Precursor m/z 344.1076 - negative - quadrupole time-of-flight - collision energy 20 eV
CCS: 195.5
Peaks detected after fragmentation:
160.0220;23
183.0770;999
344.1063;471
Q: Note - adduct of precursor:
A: [M-H]-
Q: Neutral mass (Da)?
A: 345.1147
Q: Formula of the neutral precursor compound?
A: C17H19N3O3S
Q: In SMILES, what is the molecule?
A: NC(=O)C1(CNC(=O)c2cnc(-c3ccccc3)s2)CCOCC1
